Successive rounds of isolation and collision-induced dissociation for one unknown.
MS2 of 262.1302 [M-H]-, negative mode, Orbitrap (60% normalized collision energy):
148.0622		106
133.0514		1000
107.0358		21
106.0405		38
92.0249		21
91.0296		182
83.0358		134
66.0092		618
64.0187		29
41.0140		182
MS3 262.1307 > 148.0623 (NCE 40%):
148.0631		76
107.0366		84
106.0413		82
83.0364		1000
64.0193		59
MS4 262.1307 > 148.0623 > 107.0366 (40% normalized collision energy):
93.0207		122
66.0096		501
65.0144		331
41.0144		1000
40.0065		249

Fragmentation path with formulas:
C12H16N5O2- -(C6H10O2)-> C6H6N5- -(C2H3N)-> C4H3N4-
Formula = C12H17N5O2
Smiles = CCCCC(Nc1cc(C)nc2ncnn12)C(=O)O
